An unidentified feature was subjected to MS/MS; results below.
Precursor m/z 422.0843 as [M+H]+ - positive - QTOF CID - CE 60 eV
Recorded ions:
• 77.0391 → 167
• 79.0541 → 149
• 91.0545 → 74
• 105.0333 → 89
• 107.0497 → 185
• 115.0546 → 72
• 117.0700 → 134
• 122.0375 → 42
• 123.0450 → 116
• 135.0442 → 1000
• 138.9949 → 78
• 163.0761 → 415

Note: [M+H]+ assumed; M = 422.0843 - 1.0073 = 421.0770 Da.
Elemental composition C20H20ClNO5S (+4.6 ppm, RDBE 11), picked from 248 formulas within 10 ppm.
Annotated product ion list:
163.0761 C10H11O2+, loss of C10H10ClNO3S
135.0442 C8H7O2+, loss of C12H14ClNO3S
123.0450 C7H7O2+, loss of C13H14ClNO3S
117.0700 C9H9+, loss of C11H12ClNO5S
107.0497 C7H7O+, loss of C13H14ClNO4S
105.0333 C7H5O+, loss of C13H16ClNO4S
91.0545 C7H7+, loss of C13H14ClNO5S; benzyl/tropylium
79.0541 C6H7+, loss of C14H14ClNO5S
77.0391 C6H5+, loss of C14H16ClNO5S; phenyl
Annotated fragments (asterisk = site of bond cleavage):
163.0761 *Cc1cccc2c1OCCCO2
79.0541 *c1ccc(*)cc1
77.0391 *c1ccc(*)cc1
This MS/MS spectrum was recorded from O=C(NCc1cccc2c1OCCCO2)C1(S(=O)(=O)c2ccc(Cl)cc2)CC1, which has the formula C20H20ClNO5S.
Alternative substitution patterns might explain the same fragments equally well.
